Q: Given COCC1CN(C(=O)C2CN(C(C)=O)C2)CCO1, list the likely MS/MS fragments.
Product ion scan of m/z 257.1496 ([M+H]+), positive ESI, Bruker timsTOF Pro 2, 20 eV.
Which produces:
strong (>30%): 144.103 [C7H14NO2+] 216.124
medium (5-30%): 100.076 [C5H10NO+] 112.077 [C6H10NO+] 132.103 [C6H14NO2+] 154.087 [C8H12NO2+] 186.113 [C9H16NO3+] 257.151 [C12H21N2O4+]
weak (<5%): 86.061 [C4H8NO+] 99.045 [C5H7O2+] 102.056 [C4H8NO2+] 114.056 [C5H8NO2+] 215.140 [C10H19N2O3+]
